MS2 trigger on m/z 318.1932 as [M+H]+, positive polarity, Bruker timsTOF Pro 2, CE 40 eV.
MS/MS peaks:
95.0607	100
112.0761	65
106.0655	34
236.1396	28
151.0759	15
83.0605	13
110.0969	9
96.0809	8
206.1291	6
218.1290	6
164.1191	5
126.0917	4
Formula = C16H23N5O2
Smiles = C(c1nc(C2CC2)no1)C1(O)CCCN(Cc2nccn2C)C1
